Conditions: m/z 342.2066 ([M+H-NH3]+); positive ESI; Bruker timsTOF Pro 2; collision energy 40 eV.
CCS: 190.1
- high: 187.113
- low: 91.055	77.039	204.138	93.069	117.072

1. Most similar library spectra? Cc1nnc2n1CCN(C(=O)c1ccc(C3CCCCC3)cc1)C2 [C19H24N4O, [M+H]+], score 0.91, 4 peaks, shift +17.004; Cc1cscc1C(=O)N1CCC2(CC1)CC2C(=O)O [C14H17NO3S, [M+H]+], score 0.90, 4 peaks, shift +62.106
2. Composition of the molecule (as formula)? C21H30N2O3
3. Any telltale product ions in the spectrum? 91.055 = benzyl/tropylium, 77.039 = phenyl
4. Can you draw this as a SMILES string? NC(=O)CC(NC(=O)c1ccc(C2CCCCC2)cc1)C1CCOCC1
